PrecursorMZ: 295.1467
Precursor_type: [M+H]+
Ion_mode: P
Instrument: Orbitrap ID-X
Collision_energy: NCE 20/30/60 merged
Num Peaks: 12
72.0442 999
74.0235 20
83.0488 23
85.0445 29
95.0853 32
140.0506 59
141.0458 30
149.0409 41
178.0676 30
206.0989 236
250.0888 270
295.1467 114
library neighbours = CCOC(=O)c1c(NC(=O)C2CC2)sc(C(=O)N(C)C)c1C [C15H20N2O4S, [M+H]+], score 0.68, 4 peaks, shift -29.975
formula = C12H20F2N2O4
fragments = 250.0888 C10H14F2NO4+, 206.0989 C9H14F2NO2+, 178.0676 C7H10F2NO2+, 149.0409 C6H7F2O2+, 72.0442 C3H6NO+
neutral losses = C2H7N (dimethylamine or ethylamine) to 250.0888
groups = ester; alcohol; urea; piperidine
smiles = CCOC(=O)C(F)(F)C1(O)CCN(C(=O)N(C)C)CC1
